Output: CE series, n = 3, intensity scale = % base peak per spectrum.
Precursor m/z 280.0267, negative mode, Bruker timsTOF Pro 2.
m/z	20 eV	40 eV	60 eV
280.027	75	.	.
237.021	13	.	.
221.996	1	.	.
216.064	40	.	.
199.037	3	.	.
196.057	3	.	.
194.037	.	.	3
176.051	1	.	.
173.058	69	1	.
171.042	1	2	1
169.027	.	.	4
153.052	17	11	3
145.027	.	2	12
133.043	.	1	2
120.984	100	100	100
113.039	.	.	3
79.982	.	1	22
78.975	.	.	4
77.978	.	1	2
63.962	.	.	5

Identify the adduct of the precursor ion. [M-H]-
Exercise: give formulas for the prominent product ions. 237.021 C9H8F3O2S-, 145.027 C7H4F3-, 120.984 C2H3NO3S-
Formula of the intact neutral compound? C10H10F3NO3S
Putative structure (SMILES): NC(=O)CS(=O)(=O)Cc1cccc(C(F)(F)F)c1
